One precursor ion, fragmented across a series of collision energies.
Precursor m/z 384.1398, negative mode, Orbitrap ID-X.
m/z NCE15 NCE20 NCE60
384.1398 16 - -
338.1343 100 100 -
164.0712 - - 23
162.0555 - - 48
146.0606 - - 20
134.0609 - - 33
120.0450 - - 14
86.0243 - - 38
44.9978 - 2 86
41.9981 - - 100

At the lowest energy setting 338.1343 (C15H20N3O6-) is the base peak; at the highest, 41.9981 (CNO-) is.
ADDUCT: [M+HCOO]-
FRAGMENTS: 338.1343 C15H20N3O6-; 164.0712 C9H10NO2-; 162.0555 C9H8NO2-; 146.0606 C9H8NO-; 134.0609 C8H8NO-; 86.0243 C3H4NO2-; 41.9981 CNO-
FORMULA: C15H21N3O6
CLASS: Benzene and substituted derivatives / Benzoic acids and derivatives
NAME: LM 22A4
SMILES: O=C(NCCO)c1cc(C(=O)NCCO)cc(C(=O)NCCO)c1
